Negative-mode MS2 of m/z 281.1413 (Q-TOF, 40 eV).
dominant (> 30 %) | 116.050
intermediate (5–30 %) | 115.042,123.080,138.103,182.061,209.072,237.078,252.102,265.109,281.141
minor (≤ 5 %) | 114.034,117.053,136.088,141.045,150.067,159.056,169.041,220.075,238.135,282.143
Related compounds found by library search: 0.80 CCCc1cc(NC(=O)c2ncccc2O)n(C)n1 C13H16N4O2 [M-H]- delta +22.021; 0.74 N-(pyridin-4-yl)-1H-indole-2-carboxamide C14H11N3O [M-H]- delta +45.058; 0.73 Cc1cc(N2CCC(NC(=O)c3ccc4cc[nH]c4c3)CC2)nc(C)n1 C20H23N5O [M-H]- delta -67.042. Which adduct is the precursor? [M-H]-. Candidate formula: C16H18N4O. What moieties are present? amide, benzene ring, indole, pyrazole. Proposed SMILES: CCCc1cc(NC(=O)c2cccc3cc[nH]c23)n(C)n1.
